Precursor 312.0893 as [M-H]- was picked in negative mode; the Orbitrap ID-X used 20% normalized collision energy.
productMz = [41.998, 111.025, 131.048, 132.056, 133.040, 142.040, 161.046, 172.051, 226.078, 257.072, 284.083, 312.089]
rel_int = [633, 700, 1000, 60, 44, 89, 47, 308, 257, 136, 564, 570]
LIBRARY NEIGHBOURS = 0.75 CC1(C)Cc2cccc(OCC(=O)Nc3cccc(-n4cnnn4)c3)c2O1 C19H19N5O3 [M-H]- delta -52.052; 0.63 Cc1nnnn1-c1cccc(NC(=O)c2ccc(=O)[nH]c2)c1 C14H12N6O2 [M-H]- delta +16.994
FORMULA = C15H12FN5O2
FRAGMENTS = 41.998 CNO-
SMILES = O=C(COc1ccc(F)cc1)Nc1ccc(-n2cnnn2)cc1
